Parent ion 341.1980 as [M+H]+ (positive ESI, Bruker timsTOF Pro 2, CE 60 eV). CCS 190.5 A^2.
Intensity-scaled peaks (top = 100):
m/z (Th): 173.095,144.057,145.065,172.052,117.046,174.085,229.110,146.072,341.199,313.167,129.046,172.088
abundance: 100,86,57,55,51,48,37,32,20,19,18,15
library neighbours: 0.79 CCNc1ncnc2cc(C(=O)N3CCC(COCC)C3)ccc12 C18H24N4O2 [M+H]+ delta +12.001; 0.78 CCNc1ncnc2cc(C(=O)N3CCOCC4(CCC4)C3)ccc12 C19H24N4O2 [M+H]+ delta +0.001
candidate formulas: C19H24N4O2 (+2.3 ppm), C13H26F2N4O4 (-4.4 ppm), C12H29FN6S2 (+8.3 ppm); 37 CHNOPSFCl formulas within 10 ppm
formula: C19H24N4O2
fragments: 313.167 C17H21N4O2+, 229.110 C12H13N4O+, 172.088 C10H10N3+, 172.052 C9H6N3O+, 146.072 C8H8N3+, 144.057 C8H6N3+, 129.046 C8H5N2+
smiles: CCNc1ncnc2cc(C(=O)N3CCOC4(CCCC4)C3)ccc12
